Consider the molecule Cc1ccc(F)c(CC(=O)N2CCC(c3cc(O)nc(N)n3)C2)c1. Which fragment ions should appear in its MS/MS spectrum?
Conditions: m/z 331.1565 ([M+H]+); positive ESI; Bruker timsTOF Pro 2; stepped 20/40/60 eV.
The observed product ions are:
High (over 30%): m/z 123.061 [C8H8F+]; 152.083; 181.109; 331.158 [C17H20FN4O2+]
Mid (5 to 30%): m/z 108.045; 110.061; 150.067
Low (up to 5%): m/z 103.055
CCS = 171.3
